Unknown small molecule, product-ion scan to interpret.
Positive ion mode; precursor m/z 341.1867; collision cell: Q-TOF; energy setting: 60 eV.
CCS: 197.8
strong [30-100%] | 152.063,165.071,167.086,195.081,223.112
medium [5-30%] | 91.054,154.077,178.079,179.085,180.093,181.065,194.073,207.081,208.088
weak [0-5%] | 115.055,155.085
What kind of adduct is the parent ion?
[M+H]+
State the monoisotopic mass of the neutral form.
340.1787
Precursor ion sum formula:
C20H25N2O3+
Which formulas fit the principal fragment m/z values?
223.112 C16H15O+, 207.081 C15H11O+, 195.081 C14H11O+, 180.093 C14H12+, 179.085 C14H11+, 167.086 C13H11+, 165.071 C13H9+, 152.063 C12H8+
Interpret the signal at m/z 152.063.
C12H8+
Proposed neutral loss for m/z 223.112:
C4H10N2O2
Candidate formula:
C20H24N2O3
In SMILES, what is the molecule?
c1(-c2ccc3c(c2)CC(C)O3)ccc(CNC(=O)C(N)COC)cc1
